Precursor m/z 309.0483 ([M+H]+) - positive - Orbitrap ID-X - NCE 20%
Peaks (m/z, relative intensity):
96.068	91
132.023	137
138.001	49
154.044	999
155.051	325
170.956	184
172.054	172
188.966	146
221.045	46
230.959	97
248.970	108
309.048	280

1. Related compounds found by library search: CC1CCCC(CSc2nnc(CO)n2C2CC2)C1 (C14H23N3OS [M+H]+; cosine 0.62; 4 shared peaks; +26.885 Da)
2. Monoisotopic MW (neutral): 308.0402
3. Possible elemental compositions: C16H11ClF2O2 (-1.8 ppm), C10H19Cl2FO3S (-1.9 ppm), C10H6F2N8S (+2.0 ppm), C12H12N4O2S2 (+2.8 ppm); 45 CHNOPSFCl formulas within 5 ppm
4. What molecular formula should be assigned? C12H12N4O2S2
5. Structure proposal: S=c1[nH]nc(CSc2ccccc2[N+](=O)[O-])n1CC=C
